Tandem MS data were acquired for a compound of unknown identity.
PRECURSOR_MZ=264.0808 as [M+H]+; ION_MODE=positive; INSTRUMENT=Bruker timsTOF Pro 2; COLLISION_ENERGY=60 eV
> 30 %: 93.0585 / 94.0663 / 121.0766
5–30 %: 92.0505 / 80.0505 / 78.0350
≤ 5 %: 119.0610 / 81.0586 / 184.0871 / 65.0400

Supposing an [M+H]+ ion, M works out to 264.0808 - 1.0073 = 263.0735 Da.
Tolerance 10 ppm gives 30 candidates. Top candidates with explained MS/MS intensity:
C12H13N3O2S +2.6 ppm, 100%
C7H8F3N7O -2.7 ppm, 100%
C9H11F2N3O4 +6.7 ppm, 100%
C14H14ClNO2 +8.4 ppm, 100%
C13H14NO3P +9.1 ppm, 100%
Both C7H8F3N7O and C12H13N3O2S rationalize the MS/MS pattern to the same extent, and the correct formula is C12H13N3O2S (+2.6 ppm, RDBE 8).
Peak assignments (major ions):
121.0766 C7H9N2+, loss of C5H5NO2S
94.0663 C6H8N+, loss of C6H6N2O2S
93.0585 C6H7N+, loss of C6H7N2O2S
92.0505 C6H6N+, loss of C6H8N2O2S
80.0505 C5H6N+, loss of C7H8N2O2S
We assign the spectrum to N-methyl-N-(6-methylpyridin-2-yl)pyridine-3-sulfonamide, formula C12H13N3O2S, SMILES c1ccncc1S(=O)(=O)N(C)c1cccc(C)n1.
